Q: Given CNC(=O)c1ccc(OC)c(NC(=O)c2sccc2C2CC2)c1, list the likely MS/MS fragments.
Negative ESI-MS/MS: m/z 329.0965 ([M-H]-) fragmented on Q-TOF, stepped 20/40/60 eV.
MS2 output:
118.030 (6, C7H4NO-), 123.027 (33, C7H7S-), 148.039 (16, C8H6NO2-), 205.062 (100, C10H9N2O3-), 297.073 (4, C16H13N2O2S-), 329.097 (43, C17H17N2O3S-)
Collision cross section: 182.9
